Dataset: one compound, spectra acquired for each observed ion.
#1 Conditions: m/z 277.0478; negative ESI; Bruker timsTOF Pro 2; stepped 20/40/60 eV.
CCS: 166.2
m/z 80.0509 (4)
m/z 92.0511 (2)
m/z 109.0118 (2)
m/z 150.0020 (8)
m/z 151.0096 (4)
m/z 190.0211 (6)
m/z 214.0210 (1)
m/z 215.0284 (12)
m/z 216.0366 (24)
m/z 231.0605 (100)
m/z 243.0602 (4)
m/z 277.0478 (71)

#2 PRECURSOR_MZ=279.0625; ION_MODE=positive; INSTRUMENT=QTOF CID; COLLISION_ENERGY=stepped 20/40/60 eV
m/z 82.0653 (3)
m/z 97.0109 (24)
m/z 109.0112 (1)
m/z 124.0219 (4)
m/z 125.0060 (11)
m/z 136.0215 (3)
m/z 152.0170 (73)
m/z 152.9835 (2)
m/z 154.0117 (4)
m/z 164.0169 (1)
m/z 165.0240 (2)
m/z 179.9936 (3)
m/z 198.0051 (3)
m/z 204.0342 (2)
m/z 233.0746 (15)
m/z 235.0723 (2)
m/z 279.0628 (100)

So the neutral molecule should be 278.0551 from 277.0478 as [M-H]-, 278.0552 from 279.0625 as [M+H]+.
- Top-ranked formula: C13H14N2OS2
- Identify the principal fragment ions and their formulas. from the [M-H]- precursor, 243.0602 C13H11N2OS-, 231.0605 C12H11N2OS-, 216.0366 C11H8N2OS-, 215.0284 C11H7N2OS-, 190.0211 C9H6N2OS-
- What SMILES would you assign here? C1SCCc2c1sc1nc(C3CC3C)[nH]c(=O)c21
